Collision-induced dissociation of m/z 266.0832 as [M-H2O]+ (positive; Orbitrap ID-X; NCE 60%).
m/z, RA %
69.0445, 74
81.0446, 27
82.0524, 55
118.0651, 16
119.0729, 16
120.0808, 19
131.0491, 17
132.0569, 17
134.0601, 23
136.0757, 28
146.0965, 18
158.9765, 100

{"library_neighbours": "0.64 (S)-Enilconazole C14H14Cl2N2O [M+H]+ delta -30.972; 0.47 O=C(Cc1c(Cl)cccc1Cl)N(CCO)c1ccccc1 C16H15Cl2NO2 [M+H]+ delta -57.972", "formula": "C19H12N2O"}
